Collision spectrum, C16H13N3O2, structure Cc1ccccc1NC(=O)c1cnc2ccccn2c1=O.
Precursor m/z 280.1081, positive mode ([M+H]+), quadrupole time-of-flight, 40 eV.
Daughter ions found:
- 78.035|100
- 91.054|2 (C7H7+)
- 105.045|89
- 106.066|3 (C7H8N+)
- 134.061|4 (C8H8NO+)
- 147.055|3 (C8H7N2O+)
- 158.061|11
- 173.035|79 (C9H5N2O2+)
- 176.071|11
- 262.098|3 (C16H12N3O+)
Collision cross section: 159.0
